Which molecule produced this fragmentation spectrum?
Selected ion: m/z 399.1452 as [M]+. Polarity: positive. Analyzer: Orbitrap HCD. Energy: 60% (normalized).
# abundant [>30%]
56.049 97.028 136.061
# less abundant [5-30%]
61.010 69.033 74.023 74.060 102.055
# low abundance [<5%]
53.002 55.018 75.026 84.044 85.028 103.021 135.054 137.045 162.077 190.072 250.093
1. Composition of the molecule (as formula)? C15H23N6O5S+
2. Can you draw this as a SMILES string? C(C[S+](C)CC1OC(n2cnc3c(N)ncnc32)C(O)C1O)C(N)C(=O)O
3. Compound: S-adenosyl-L-methionine
4. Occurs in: Homo sapiens, Arabidopsis thaliana
